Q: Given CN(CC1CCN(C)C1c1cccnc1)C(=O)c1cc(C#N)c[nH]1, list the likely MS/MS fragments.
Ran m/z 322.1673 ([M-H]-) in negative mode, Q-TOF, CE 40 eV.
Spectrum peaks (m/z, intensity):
strong (>30%): 90.0232 [C5H2N2-] 91.0310 [C5H3N2-] 148.0517 [C7H6N3O-] 188.0817 [C10H10N3O-] 322.1670 [C18H20N5O-]
medium (5-30%): 104.0378 [C6H4N2-] 118.0165 131.0639 146.0357 [C7H4N3O-]
weak (<5%): 117.0451 [C7H5N2-] 160.0529 [C8H6N3O-] 162.0695
